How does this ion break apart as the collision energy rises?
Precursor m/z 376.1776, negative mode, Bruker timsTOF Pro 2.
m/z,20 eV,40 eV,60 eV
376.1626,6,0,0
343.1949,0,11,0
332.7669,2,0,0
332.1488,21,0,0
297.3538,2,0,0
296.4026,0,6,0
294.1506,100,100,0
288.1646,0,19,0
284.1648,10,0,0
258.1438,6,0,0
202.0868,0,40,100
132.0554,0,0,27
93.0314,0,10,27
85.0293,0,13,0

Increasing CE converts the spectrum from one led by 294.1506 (C19H20NO2-) to one led by 202.0868 (C12H12NO2-).
{"adduct": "[M+HCOO]-", "formula": "C19H25NO4", "smiles": "O=C(C1=CC(O)C(O)C(O)C1)N1CCCCC1Cc1ccccc1"}
